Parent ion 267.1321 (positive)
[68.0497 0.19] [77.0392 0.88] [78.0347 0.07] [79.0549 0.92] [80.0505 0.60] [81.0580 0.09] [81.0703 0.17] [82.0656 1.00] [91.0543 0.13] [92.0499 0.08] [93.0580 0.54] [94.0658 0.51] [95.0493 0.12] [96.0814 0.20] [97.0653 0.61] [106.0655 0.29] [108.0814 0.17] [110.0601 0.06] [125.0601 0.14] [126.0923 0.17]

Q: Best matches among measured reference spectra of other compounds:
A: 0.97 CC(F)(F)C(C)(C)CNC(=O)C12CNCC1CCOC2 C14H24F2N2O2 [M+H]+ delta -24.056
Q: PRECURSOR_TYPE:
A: [M+H]+
Q: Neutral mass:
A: 266.1242
Q: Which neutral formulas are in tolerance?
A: C13H21ClF2O (-0.3 ppm), C11H17F3N2O2 (+2.3 ppm), C7H19N6O3P (-3.0 ppm), C8H18N4O6 (+8.2 ppm); 14 CHNOPSFCl formulas within 10 ppm
Q: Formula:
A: C11H17F3N2O2
Q: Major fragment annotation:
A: 106.0655 C7H8N+; 97.0653 C6H9O+; 82.0656 C5H8N+
Q: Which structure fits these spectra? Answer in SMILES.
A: O=C(NCCC(F)(F)F)C12CNCC1CCOC2
Q: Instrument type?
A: Bruker timsTOF Pro 2
Q: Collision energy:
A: 60 eV
Q: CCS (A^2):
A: 156.0
